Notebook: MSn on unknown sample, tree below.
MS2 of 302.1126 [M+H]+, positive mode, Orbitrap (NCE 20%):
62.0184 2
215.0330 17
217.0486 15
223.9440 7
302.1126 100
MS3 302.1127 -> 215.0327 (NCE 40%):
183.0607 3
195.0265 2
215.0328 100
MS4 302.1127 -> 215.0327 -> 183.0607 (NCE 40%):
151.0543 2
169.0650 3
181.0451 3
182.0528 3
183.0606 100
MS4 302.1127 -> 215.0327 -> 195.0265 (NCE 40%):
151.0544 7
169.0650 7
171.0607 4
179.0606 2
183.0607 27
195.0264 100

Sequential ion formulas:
C16H17FN3S+ -(C3H9N3)-> C13H8FS+ -(S)-> C13H8F+
C16H17FN3S+ -(C3H9N3)-> C13H8FS+ -(FH)-> C13H7S+
FORMULA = C16H16FN3S
SMILES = Fc1ccc(Sc2ccccc2CNC2=NCCN2)cc1
